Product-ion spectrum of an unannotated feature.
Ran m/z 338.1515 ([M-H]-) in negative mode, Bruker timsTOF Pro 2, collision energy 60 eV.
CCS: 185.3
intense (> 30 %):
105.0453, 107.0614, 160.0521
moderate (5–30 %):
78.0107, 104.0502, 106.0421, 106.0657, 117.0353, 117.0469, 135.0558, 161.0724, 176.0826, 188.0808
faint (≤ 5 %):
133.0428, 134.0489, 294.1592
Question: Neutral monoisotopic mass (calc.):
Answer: 339.1583
Question: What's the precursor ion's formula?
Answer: C19H20N3O3-
Question: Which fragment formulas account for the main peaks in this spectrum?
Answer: 176.0826 C9H10N3O-, 160.0521 C8H6N3O-, 135.0558 C7H7N2O-, 117.0469 C7H5N2-, 117.0353 C8H5O-, 107.0614 C6H7N2-, 105.0453 C6H5N2-, 78.0107 C3N3-
Question: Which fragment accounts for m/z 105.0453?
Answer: C6H5N2-
Question: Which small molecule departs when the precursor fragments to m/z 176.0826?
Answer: C10H10O2
Question: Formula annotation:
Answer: C19H21N3O3
Question: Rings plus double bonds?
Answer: 11
Question: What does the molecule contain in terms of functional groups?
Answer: carboxylic acid; amide; benzene ring; piperidine; pyrazole
Question: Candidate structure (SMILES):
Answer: O=C(O)c1ccccc1C1CCN(C(=O)c2n[nH]c3c2CCC3)CC1
